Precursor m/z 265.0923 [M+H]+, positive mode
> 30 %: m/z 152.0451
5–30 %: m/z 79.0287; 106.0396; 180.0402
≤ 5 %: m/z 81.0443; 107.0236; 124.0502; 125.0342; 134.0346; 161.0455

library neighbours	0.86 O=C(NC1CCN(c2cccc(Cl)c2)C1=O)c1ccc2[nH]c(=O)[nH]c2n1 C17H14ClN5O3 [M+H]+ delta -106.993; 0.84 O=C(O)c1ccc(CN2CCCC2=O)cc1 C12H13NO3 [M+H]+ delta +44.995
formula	C11H12N4O4
fragments	106.0396 C5H4N3+
smiles	c1(C(=O)NC(C)C(=O)OC)ccc2[nH]c(=O)[nH]c2n1
instrument	Orbitrap ID-X
collision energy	60% (normalized)
